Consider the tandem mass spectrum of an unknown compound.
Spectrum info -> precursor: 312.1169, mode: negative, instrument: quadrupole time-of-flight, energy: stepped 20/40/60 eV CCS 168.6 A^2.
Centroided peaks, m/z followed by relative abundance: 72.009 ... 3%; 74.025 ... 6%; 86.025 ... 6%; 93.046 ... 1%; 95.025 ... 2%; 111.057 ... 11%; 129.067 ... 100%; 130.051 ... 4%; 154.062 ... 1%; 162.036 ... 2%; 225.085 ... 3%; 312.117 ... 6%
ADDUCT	[M-H]-
NEUTRAL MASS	313.1238
FORMULA	C14H17F2N3O3
RDBE	7
GROUPS	amide; urea; benzene ring; morpholine; aryl fluoride
SMILES	CC(NC(=O)N1CCOC(C(N)=O)C1)c1cccc(F)c1F
